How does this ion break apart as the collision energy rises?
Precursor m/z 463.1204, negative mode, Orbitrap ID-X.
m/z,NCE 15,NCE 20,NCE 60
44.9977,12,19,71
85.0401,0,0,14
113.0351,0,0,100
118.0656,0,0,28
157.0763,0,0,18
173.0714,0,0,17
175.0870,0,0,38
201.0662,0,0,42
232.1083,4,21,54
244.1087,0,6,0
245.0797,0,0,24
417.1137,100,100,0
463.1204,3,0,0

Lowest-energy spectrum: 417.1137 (C20H19ClFN4O3-) on top. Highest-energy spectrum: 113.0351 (C4H5N2O2-) on top.
In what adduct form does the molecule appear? [M+HCOO]-
Identify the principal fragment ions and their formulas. 417.1137 C20H19ClFN4O3-; 232.1083 C12H14N3O2-; 201.0662 C11H9N2O2-; 175.0870 C10H11N2O-; 173.0714 C10H9N2O-; 118.0656 C8H8N-; 113.0351 C4H5N2O2-; 85.0401 C3H5N2O-
Q: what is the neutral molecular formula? C20H20ClFN4O3
Structure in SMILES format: CNC(=O)CNC(=O)c1cccc(NC2CCN(c3ccc(Cl)c(F)c3)C2=O)c1
